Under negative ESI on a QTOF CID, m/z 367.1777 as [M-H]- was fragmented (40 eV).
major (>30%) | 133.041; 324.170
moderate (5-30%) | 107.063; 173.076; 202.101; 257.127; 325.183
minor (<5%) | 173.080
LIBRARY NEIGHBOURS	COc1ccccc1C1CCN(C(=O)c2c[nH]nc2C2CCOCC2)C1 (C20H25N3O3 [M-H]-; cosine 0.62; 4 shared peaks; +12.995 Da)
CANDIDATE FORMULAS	C20H24N4O3 (+0.4 ppm), C16H28F3N2O2P (+2.5 ppm), C14H29ClN4O5 (+6.3 ppm); 57 CHNOPSFCl formulas within 10 ppm
FORMULA	C20H24N4O3
PRECURSOR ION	C20H23N4O3-
FRAGMENTS	324.170 C19H22N3O2-; 133.041 C7H5N2O-; 107.063 C6H7N2-
NEUTRAL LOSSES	CHNO (isocyanic acid) to 324.170
SMILES	c1ccccc1CN1CCOC(CC(=O)Nc2cccc(NC(N)=O)c2)C1
